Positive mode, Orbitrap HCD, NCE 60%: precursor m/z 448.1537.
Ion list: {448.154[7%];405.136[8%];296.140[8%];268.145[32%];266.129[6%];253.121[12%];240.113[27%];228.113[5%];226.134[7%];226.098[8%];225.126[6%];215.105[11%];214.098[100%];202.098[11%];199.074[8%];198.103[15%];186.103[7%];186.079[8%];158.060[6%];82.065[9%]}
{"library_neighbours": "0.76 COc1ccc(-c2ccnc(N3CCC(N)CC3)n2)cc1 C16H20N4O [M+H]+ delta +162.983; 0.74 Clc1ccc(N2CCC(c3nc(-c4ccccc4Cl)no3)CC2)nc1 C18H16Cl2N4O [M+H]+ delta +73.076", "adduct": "[M+H]+", "candidate_formulas": "C24H22ClN5O2 (+0.5 ppm), C29H21NO4 (-1.4 ppm), C22H26FN3O2S2 (+3.1 ppm), C22H26NO7P (+3.9 ppm), C30H17N5 (-4.4 ppm); 106 CHNOPSFCl formulas within 5 ppm", "formula": "C24H22ClN5O2", "fragments": "296.140 C17H18N3O2+; 268.145 C16H18N3O+; 240.113 C14H14N3O+; 226.098 C13H12N3O+; 214.098 C12H12N3O+; 202.098 C11H12N3O+; 198.103 C12H12N3+; 82.065 C5H8N+", "smiles": "COc1ccc(-c2cc(N3CCC(C(=O)Nc4cc(Cl)ccc4C#N)CC3)ncn2)cc1"}
